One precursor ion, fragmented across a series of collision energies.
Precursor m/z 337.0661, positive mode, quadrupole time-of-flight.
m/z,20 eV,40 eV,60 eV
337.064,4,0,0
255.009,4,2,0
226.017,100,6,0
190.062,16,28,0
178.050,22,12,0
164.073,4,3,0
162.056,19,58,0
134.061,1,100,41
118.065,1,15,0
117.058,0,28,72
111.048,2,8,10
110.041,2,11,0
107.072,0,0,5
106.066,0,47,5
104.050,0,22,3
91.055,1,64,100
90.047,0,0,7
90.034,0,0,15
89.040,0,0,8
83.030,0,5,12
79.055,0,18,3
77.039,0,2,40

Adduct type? [M+H]+. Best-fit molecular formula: C15H13FN2O4S. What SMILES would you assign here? O=C1OCCN1c1ccc(S(=O)(=O)Nc2ccccc2F)cc1.
